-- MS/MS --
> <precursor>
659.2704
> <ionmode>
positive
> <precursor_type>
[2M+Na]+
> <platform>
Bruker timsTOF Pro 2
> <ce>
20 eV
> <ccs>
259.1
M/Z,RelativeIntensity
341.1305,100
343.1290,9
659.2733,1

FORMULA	C17H22N2O2S
PRECURSOR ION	C34H44N4NaO4S2+
